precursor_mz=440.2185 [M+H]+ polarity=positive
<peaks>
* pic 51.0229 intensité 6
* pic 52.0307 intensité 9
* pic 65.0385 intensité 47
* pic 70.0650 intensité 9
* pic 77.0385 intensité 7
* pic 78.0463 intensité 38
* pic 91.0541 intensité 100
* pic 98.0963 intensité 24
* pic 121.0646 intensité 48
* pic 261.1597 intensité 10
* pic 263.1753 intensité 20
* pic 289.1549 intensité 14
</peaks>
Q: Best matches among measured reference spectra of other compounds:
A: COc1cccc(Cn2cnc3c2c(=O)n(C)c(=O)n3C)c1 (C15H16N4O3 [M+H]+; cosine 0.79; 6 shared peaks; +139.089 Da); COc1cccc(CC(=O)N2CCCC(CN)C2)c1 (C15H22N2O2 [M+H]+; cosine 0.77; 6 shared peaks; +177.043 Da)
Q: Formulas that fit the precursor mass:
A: C30H27F2N (+0.2 ppm), C17H34F5N3S2 (-0.5 ppm), C24H29N3O5 (+1.1 ppm), C17H32ClF2N7S (+3.6 ppm), C15H34ClF3N5O2P (+4.9 ppm); 59 CHNOPSFCl formulas within 5 ppm
Q: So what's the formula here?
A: C24H29N3O5
Q: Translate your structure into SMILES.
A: COc1cccc(CNC(=O)C2(C)CCCN(C(=O)Nc3ccc4c(c3)OCCO4)C2)c1
Q: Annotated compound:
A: N1-(2,3-DIHYDRO-1,4-BENZODIOXIN-6-YL)-N3-[(3-METHOXYPHENYL)METHYL]-3-METHYLPIPERIDINE-1,3-DICARBOXAMIDE
Q: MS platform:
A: Orbitrap ID-X, MSn scans merged into one pseudo-MS2
Q: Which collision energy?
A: stepped or merged NCE 20/30/40/60
